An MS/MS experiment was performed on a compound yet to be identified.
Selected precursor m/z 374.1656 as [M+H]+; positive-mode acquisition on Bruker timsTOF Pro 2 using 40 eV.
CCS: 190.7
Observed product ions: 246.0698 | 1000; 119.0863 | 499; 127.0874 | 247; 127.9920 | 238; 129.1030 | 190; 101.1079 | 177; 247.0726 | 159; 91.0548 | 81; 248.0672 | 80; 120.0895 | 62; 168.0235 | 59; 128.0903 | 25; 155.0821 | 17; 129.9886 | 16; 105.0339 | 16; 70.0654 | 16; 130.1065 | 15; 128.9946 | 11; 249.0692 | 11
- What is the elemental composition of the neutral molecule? C18H23N5O2S
- Structure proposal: CN1CCCN(C(=O)Nc2nnc(C(C)(C)c3ccccc3)s2)CC1=O
